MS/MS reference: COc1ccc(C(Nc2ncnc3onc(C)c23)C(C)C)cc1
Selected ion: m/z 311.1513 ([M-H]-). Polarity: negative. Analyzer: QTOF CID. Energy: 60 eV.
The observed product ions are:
mz,intensity,formula
92.001,11,
118.030,91,
119.012,7,
120.019,10,C5H2N3O-
147.031,9,C6H3N4O-
148.039,11,
161.047,26,C7H5N4O-
198.066,9,
209.047,27,
210.031,5,
224.071,100,
226.063,17,
237.041,9,
238.048,6,
251.058,5,
252.066,77,C13H8N4O2-
